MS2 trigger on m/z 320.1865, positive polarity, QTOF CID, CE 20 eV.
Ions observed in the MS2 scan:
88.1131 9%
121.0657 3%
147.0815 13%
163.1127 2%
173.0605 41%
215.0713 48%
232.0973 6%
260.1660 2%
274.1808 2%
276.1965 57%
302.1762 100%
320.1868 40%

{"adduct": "[M+H]+", "formula": "C18H25NO4", "smiles": "COc1ccc(C2C(C(=O)O)CCC(=O)N2CC(C)(C)C)cc1", "name": "1-(2,2-dimethylpropyl)-2-(4-methoxyphenyl)-6-oxopiperidine-3-carboxylic acid"}
